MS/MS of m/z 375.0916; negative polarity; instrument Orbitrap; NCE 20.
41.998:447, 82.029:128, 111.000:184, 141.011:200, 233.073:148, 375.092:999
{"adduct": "[M-H]-", "neutral_mass": "376.0990", "formula": "C19H18ClFN2O3", "fragments": "82.029 C4H4NO-, 41.998 CNO-", "diagnostic_ions": "41.998 = cyanate", "rdbe": "11", "smiles": "COc1ccc(Cl)cc1C(=O)NCC1CC(=O)N(c2ccc(F)cc2)C1"}
